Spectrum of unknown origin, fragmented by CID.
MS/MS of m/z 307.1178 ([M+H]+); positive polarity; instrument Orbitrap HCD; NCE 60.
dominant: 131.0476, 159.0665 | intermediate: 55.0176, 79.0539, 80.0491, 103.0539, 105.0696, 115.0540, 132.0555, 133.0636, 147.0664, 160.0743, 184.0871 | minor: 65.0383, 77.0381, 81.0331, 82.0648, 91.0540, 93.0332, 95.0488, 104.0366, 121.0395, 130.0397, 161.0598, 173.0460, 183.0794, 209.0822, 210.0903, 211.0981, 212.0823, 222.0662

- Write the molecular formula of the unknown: C17H14N4O2
- Assigned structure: c1coc(C(CNc2ncnc3cnccc23)c2ccco2)c1
- Identity: N-[2,2-Bis(furan-2-yl)ethyl]pyrido[3,4-d]pyrimidin-4-amine
